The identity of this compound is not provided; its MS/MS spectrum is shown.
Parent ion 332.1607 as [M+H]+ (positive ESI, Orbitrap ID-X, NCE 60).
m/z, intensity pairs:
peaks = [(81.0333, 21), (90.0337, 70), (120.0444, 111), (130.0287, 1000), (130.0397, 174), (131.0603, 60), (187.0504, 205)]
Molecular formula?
C17H21N3O4
Write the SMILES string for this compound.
COCC1(O)CCN(C(=O)c2ccccc2-c2nc(C)no2)CC1
